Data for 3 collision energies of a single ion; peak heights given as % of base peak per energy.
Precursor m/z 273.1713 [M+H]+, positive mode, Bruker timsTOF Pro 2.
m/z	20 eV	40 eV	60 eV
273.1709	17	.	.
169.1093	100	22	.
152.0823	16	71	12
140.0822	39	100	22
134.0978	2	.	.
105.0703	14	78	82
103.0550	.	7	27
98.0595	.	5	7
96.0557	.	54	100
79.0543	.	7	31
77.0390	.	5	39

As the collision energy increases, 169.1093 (C7H13N4O+) gives way to 96.0557 (C4H6N3+) as the dominant ion.
1. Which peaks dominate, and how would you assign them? 169.1093 C7H13N4O+; 152.0823 C7H10N3O+; 140.0822 C6H10N3O+; 105.0703 C8H9+; 103.0550 C8H7+; 96.0557 C4H6N3+; 79.0543 C6H7+; 77.0390 C6H5+
2. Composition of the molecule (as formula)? C15H20N4O
3. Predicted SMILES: CC(NCc1nnc2n1CCOCC2)c1ccccc1
